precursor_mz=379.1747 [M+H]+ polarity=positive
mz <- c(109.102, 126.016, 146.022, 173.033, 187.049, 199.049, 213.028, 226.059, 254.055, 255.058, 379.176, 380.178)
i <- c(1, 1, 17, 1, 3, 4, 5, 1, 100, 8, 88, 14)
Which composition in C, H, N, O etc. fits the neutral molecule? C19H21F3N4O
Main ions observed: 254.055 C11H7F3N3O+, 146.022 C6H3F3N+
Suggested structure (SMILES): n1(-c2ccc(C(F)(F)F)cn2)ncc(C(=O)N2CC3(CCC3)CC2C)c1C
Instrument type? Bruker timsTOF Pro 2
Which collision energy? 20/40/60 eV combined
Collision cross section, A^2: 191.4
